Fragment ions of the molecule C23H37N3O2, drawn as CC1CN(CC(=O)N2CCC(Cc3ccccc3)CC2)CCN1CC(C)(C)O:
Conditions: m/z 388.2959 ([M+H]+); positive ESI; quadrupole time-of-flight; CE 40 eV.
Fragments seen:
[185.165,100] C10H21N2O+
[111.092,21] C6H11N2+
[112.100,21] C6H12N2+
[167.155,19] C10H19N2+
[170.142,17] C9H18N2O+
[188.144,9] C13H18N+
[98.097,8] C6H12N+
[388.296,8] C23H38N3O2+
